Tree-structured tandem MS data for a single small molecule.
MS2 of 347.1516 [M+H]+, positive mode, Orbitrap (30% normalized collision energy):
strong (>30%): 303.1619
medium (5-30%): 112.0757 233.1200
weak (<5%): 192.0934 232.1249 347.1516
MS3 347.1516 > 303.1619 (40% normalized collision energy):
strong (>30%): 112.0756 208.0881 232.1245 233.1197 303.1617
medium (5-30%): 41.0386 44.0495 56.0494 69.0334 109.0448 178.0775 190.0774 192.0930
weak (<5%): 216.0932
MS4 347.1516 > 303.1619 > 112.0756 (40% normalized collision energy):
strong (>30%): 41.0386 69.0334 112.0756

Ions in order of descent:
C17H20FN4O3+ -(CO2)-> C16H20FN4O+ -(C10H10FN3)-> C6H10NO+
1. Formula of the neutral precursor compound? C17H19FN4O3
2. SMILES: CC(C)(C(=O)O)C(=O)N1CCn2c(Cc3ccccc3F)nnc2C1
3. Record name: 3-{3-[(2-fluorophenyl)methyl]-5H,6H,7H,8H-[1,2,4]triazolo[4,3-a]pyrazin-7-yl}-2,2-dimethyl-3-oxopropanoic acid
